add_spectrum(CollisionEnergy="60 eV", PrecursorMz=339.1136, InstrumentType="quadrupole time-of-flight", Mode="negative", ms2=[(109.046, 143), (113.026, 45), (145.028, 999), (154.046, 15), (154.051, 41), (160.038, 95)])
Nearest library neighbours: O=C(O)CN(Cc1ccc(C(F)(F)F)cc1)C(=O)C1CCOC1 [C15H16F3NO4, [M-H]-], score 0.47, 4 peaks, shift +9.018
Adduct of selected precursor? [M-H]-
Elemental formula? C17H16F4N2O
Suggested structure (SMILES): O=C(CNc1ccc(C(F)(F)F)cc1)NCCc1ccc(F)cc1
